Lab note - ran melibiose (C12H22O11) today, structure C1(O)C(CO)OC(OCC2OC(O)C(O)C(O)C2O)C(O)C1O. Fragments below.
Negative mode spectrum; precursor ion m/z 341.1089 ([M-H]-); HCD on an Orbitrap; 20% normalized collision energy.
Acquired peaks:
ABUNDANT: 89.0238 [C3H5O3-] / 179.0552 [C6H11O6-] / 101.0237 [C4H5O3-] / 221.0657 [C8H13O7-] / 59.0132 [C2H3O2-] / 71.0132 [C3H3O2-]
LESS ABUNDANT: 113.0238 [C5H5O3-] / 161.0445 [C6H9O5-] / 119.0343 [C4H7O4-] / 143.0341 [C6H7O4-] / 131.0339 [C5H7O4-]
